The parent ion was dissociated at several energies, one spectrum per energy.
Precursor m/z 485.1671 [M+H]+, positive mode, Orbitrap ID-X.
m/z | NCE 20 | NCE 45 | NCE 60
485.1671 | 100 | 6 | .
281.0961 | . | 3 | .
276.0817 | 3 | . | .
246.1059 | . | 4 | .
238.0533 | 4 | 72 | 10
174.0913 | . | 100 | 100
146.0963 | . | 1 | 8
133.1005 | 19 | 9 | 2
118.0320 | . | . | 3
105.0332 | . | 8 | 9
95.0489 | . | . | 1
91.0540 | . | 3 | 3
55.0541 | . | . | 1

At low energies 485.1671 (C24H29N4O3S2+) dominates the spectrum; 174.0913 (C11H12NO+) does so at high energies.
1. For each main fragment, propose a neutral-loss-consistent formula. 238.0533 C11H12NO3S+; 174.0913 C11H12NO+
2. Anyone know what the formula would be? C24H28N4O3S2
3. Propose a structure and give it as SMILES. Cc1ccc(C)c2sc(N3CCN(C(=O)c4ccc(S(=O)(=O)N5CCCC5)cc4)CC3)nc12
